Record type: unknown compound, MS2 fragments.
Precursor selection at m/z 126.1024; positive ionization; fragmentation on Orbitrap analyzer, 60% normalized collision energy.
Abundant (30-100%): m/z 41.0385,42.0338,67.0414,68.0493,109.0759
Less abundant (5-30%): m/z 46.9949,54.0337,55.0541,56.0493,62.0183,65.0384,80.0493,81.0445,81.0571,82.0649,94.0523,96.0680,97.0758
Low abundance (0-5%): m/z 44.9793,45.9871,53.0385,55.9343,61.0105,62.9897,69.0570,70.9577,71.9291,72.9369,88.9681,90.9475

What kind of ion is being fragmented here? [M+H]+
What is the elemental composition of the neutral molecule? C6H11N3
Report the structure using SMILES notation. Cn1cnc(CCN)c1
Annotated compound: 1-Methylhistamine
